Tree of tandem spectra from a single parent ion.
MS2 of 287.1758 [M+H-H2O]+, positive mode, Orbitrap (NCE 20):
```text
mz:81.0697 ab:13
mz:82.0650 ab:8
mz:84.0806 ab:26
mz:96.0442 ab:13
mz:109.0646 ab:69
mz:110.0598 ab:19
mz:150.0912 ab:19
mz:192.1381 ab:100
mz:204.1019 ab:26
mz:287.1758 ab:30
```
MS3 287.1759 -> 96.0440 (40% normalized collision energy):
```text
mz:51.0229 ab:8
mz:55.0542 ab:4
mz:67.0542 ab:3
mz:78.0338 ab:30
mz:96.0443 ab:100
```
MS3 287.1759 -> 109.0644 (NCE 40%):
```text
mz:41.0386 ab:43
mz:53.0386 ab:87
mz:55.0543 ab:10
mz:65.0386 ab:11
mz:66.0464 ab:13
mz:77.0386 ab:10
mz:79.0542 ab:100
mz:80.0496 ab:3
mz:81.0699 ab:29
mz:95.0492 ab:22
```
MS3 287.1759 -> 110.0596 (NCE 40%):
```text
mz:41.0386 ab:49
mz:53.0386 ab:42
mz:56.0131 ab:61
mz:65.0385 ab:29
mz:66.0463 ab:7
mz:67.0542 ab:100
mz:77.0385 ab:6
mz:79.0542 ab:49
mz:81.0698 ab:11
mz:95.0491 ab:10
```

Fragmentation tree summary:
C17H23N2O2+ -(C12H17NO)-> C5H6NO+
C17H23N2O2+ -(C10H14N2O)-> C7H9O+
C17H23N2O2+ -(C11H15NO)-> C6H8NO+
Q: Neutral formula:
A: C17H24N2O3
Q: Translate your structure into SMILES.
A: CC(O)(CC(=O)N1CCC(Oc2ccccn2)CC1)C1CC1
